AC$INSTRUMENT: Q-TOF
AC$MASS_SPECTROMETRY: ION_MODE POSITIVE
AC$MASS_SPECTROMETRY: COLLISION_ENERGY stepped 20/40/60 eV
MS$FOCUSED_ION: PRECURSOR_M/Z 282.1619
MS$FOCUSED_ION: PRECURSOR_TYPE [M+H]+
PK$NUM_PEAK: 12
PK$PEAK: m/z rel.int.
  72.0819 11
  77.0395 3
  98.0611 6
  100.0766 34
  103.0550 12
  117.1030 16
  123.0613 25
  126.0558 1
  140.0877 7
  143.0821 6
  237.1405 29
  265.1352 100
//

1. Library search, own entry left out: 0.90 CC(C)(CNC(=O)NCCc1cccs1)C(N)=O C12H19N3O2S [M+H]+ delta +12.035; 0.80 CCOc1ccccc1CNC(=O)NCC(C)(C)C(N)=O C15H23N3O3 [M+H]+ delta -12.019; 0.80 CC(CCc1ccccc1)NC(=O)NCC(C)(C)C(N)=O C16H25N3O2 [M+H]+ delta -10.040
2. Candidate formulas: C7H20FN9S (-0.1 ppm), C14H20FN3O2 (+2.4 ppm), C17H19N3O (+6.4 ppm); 13 CHNOPSFCl formulas within 10 ppm
3. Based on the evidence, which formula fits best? C14H20FN3O2
4. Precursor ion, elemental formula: C14H21FN3O2+
5. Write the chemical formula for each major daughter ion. 265.1352 C14H18FN2O2+, 237.1405 C13H18FN2O+, 140.0877 C8H11FN+, 123.0613 C8H8F+, 117.1030 C5H13N2O+, 100.0766 C5H10NO+, 98.0611 C5H8NO+, 72.0819 C4H10N+
6. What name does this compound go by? 3-({[2-(4-fluorophenyl)ethyl]carbamoyl}amino)-2,2-dimethylpropanamide
7. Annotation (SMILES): CC(C)(CNC(=O)NCCc1ccc(F)cc1)C(N)=O
